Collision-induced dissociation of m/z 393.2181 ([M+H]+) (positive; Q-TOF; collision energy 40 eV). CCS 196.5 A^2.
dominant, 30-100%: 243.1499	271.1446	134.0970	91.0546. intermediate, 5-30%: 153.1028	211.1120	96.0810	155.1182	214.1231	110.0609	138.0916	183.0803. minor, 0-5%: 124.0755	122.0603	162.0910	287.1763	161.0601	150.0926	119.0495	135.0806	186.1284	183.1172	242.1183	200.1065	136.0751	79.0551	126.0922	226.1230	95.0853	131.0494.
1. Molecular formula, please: C24H28N2O3
2. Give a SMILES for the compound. CCc1ccccc1OC(C(=O)N1CCCC2(CNC(=O)C2)C1)c1ccccc1
